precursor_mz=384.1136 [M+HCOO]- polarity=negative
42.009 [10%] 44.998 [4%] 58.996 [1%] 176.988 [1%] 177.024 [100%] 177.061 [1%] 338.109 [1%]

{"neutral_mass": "339.1154", "candidate_formulas": "C17H17N5OS (0.0 ppm), C12H20F2N3O4P (-1.6 ppm), C15H24Cl2FNO2 (-4.2 ppm); 32 CHNOPSFCl formulas within 5 ppm", "formula": "C17H17N5OS", "precursor_ion": "C18H18N5O3S-", "smiles": "Cc1cccc(NC(=O)CCSc2nnnn2-c2ccccc2)c1", "instrument": "Orbitrap ID-X", "collision_energy": "15% (normalized)"}
